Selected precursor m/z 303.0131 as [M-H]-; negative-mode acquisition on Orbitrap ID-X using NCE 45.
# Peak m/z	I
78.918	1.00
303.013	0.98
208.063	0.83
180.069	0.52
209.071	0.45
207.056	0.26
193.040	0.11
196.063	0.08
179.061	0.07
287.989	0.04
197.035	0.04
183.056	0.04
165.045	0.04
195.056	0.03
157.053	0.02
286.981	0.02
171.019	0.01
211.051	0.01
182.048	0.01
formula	C14H13BrN2O
smiles	CC(C)(C)c1cc(C=C(C#N)C#N)cc(Br)c1O
